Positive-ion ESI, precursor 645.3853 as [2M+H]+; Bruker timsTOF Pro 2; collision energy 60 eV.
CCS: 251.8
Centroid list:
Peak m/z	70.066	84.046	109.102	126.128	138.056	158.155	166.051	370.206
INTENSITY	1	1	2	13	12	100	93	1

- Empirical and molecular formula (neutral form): C17H26N2O4
- SMILES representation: COCCC1CCCCN(C(=O)Cn2c(C)cc(O)cc2=O)C1
